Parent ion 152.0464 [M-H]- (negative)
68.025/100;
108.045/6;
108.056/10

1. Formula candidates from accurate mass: C6H7N3O2 (-1.0 ppm)
2. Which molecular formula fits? C6H7N3O2
3. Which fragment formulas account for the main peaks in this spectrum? 108.056 C5H6N3-; 68.025 C2H2N3-
4. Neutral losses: CO2 (carbon dioxide) to 108.056
5. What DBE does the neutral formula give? 5
6. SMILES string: O=C(O)C1(n2nccn2)CC1
7. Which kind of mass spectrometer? Orbitrap ID-X
8. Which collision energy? 30% (normalized)
